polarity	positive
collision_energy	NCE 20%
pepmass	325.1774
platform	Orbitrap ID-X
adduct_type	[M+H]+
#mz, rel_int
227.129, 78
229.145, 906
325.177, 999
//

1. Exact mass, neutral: 324.1699
2. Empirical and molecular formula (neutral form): C17H20N6O
3. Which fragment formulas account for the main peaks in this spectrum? 229.145 C13H17N4+; 227.129 C13H15N4+
4. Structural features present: piperidine, pyrazole, pyrimidine
5. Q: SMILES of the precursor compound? Cc1cc(N2CCCC(COc3ncccn3)C2)n2nccc2n1
